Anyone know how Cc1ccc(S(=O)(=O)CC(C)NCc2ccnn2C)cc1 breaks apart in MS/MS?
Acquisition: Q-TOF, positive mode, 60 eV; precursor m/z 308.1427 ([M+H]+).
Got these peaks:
68.050 4
83.061 6
91.055 23
95.061 100
Collision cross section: 171.9
